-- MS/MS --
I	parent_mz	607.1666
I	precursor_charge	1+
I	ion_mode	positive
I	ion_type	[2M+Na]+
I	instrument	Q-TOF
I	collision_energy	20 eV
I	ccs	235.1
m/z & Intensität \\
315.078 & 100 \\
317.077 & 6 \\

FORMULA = C14H16N2O3S
PRECURSOR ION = C28H32N4NaO6S2+
